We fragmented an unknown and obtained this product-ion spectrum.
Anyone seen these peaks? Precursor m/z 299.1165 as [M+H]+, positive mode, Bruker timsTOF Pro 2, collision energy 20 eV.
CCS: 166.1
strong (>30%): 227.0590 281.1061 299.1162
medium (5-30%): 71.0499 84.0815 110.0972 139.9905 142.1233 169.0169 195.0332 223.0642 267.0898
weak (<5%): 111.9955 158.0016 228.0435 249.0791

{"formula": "C14H19ClN2O3", "smiles": "COCC1CN(C(=O)c2ccc(Cl)cn2)CC(C)(C)O1"}
